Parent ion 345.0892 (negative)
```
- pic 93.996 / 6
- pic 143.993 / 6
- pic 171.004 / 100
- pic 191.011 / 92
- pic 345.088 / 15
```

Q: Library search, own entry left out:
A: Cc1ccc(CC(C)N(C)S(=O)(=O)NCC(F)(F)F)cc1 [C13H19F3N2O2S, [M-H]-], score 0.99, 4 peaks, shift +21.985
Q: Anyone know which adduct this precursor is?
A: [M-H]-
Q: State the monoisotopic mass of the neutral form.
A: 346.0963
Q: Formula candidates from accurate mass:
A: C15H17F3N2O2S (+0.6 ppm), C21H10N6 (-0.6 ppm), C10H13ClF2N10 (-4.8 ppm), C8H14F4N8OS (+5.0 ppm), C15H23ClN2OS2 (+7.1 ppm); 100 CHNOPSFCl formulas within 10 ppm
Q: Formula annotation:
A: C15H17F3N2O2S
Q: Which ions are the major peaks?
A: 171.004 C3H5F2N2O2S-; 143.993 C2H4F2NO2S-; 93.996 CH4NO2S-
Q: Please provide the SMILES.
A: CN(CCc1cccc2ccccc12)S(=O)(=O)NCC(F)(F)F
Q: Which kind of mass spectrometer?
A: Bruker timsTOF Pro 2
Q: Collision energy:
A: 20 eV
Q: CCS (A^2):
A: 184.4
